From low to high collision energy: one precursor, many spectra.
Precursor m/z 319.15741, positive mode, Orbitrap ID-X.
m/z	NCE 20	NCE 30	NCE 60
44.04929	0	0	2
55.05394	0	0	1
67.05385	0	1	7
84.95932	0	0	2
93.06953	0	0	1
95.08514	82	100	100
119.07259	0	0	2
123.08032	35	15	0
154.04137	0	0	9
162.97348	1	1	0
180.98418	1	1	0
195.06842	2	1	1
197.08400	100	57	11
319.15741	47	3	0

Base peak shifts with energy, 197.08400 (C10H14ClN2+) first, then 95.08514 (C7H11+) at the top of the ramp.
{"adduct": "[M+H]+", "fragments": "197.08400 C10H14ClN2+; 123.08032 C8H11O+; 95.08514 C7H11+", "formula": "C18H23ClN2O", "smiles": "O=C(C1CC2CCC1C2)N1CCN(c2cccc(Cl)c2)CC1", "name": "1-(bicyclo[2.2.1]hept-2-ylcarbonyl)-4-(3-chlorophenyl)piperazine"}
